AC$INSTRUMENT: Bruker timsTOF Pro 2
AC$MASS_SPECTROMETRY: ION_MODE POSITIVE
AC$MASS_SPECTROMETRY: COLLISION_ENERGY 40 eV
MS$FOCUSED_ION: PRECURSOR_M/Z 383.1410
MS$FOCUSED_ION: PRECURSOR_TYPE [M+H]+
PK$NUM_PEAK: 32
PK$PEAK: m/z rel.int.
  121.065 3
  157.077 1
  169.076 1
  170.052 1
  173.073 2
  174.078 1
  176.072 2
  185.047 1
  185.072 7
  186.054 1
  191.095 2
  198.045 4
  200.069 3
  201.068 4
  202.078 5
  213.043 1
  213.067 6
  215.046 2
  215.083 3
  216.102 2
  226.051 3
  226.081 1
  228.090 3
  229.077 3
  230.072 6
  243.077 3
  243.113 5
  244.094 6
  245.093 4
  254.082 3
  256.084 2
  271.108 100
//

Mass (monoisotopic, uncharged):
382.1329
The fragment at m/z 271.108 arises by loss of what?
C6H5FO
Identify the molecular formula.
C21H19FN2O4
Present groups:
benzene ring, aryl fluoride
Annotated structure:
O=c1ccc(-c2ccc3c(c2)OCCCO3)nn1CCOc1ccc(F)cc1
